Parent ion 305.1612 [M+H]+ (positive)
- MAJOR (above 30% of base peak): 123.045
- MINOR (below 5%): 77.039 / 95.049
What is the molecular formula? C15H20N4O3. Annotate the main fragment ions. 123.045 C7H7O2+, 95.049 C6H7O+. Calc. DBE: 8. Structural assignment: COC1CC(c2nncn2C)N(C(=O)c2oc(C)cc2C)C1. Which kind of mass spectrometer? Bruker timsTOF Pro 2. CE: 60 eV. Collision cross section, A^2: 173.3.
